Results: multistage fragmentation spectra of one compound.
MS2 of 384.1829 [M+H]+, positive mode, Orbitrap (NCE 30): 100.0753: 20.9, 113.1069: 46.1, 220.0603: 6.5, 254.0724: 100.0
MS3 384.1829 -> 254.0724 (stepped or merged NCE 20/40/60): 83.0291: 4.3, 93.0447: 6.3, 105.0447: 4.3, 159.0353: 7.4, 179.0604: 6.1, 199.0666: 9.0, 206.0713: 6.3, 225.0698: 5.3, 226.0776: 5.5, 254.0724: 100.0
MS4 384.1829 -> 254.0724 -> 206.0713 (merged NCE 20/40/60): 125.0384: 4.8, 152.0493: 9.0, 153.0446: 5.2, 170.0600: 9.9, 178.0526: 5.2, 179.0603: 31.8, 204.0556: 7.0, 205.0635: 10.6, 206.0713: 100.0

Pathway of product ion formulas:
C20H23FN5O2+ -(C6H14N2O)-> C14H9FN3O+ -(CHFO)-> C13H8N3+
Q: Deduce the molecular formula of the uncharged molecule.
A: C20H22FN5O2
Q: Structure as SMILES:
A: CNC(=O)CCCN(C)C(=O)c1cnn(-c2ccccc2F)c1-n1cccc1
